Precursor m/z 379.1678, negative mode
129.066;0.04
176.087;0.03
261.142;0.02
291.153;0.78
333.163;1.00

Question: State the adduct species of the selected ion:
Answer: [M+HCOO]-
Question: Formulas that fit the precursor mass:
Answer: C10H25ClF2N6O2 (+0.1 ppm), C19H27O3P (-0.6 ppm), C18H23FN2O3 (+1.0 ppm), C16H25F3N2S (+1.6 ppm), C13H24ClFN6O (+3.5 ppm); 38 CHNOPSFCl formulas within 10 ppm
Question: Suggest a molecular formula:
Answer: C18H23FN2O3
Question: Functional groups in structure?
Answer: amide; benzene ring; morpholine; aryl fluoride
Question: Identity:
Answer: 4-acetyl-N-[2-(4-fluorophenyl)cyclopentyl]morpholine-3-carboxamide
Question: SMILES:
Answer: CC(=O)N1CCOCC1C(=O)NC1CCCC1c1ccc(F)cc1
Question: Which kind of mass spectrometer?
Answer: Bruker timsTOF Pro 2
Question: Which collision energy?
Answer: 20/40/60 eV combined
Question: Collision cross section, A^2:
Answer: 183.5
